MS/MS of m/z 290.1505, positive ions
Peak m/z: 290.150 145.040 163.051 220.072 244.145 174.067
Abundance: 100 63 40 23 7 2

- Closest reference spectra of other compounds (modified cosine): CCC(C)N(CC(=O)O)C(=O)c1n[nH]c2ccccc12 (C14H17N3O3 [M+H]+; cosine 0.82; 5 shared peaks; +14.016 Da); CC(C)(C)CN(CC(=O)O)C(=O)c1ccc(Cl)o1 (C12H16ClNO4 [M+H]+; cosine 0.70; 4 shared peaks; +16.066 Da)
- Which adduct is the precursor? [M+H]+
- Based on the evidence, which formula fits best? C15H19N3O3
- Assigned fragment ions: 244.145 C14H18N3O+; 220.072 C10H10N3O3+; 145.040 C8H5N2O+
- Proposed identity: 2-[N-(2,2-dimethylpropyl)-1-{imidazo[1,2-a]pyridin-2-yl}formamido]acetic acid
- Can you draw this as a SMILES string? CC(C)(C)CN(CC(=O)O)C(=O)c1cn2ccccc2n1
- MS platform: Bruker timsTOF Pro 2
- CE: 20 eV
- Collision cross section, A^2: 168.8
